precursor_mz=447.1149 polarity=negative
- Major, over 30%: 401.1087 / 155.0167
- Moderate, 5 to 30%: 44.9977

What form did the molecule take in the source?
[M+HCOO]-
Anyone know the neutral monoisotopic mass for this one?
402.1162
Which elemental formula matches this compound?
C19H19FN4O3S
Structure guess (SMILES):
Cc1ccc(S(=O)(=O)CCC(=O)Nc2ncn(Cc3cccc(F)c3)n2)cc1
Molecule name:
N-{1-[(3-fluorophenyl)methyl]-1H-1,2,4-triazol-3-yl}-3-(4-methylbenzenesulfonyl)propanamide
MS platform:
Orbitrap ID-X
Which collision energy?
NCE 20%
